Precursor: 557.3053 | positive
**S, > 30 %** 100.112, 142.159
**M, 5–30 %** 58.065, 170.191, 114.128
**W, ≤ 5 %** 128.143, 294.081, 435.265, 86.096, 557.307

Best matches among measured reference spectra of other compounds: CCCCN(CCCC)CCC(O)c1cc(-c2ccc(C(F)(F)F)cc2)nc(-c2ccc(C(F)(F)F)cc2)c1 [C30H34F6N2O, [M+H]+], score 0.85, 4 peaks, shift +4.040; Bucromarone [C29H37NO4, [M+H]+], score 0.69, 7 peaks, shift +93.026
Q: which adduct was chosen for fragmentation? [M+H]+
So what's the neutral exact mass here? 556.2971
Elemental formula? C31H44N2O5S
Elucidated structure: CCCCc1oc2ccc(NS(C)(=O)=O)cc2c1C(=O)c1ccc(OCCCN(CCCC)CCCC)cc1
Compound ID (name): Dronedarone
MS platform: Orbitrap ID-X
Energy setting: NCE 45
